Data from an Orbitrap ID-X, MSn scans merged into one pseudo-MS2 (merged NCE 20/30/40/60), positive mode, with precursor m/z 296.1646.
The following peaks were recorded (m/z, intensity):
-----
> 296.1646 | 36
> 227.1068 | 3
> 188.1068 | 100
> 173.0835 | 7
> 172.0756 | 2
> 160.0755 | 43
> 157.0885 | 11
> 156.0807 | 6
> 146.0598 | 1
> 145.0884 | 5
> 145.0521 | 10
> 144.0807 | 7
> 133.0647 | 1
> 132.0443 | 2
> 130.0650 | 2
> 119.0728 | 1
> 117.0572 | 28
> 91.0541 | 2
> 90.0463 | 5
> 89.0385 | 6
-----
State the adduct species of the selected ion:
[M+H-H2O]+
Molecular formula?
C19H23NO3
Contained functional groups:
alcohol, methoxy, secondary amine, benzene ring, pyrrolidine
Give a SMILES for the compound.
COc1ccc(C(O)(c2ccc(OC)cc2)C2CCCN2)cc1
